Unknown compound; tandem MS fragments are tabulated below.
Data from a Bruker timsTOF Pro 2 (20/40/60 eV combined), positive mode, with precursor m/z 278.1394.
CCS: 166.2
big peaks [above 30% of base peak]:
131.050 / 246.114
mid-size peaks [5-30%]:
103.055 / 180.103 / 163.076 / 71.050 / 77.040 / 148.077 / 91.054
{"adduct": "[M+H]+", "formula": "C15H19NO4", "smiles": "COC(=O)c1ccc(CCNC(=O)C2CCCO2)cc1"}
